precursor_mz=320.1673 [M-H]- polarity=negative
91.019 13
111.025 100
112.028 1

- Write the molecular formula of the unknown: C18H24FNO3
- Annotate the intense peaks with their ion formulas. 111.025 C6H4FO-, 91.019 C6H3O-
- The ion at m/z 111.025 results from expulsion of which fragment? C12H19NO2
- Canonical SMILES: O=C(O)C1CC2CCCCC2N1CCCOc1ccc(F)cc1
- MS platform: Bruker timsTOF Pro 2
- CE: 60 eV
- CCS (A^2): 177.8
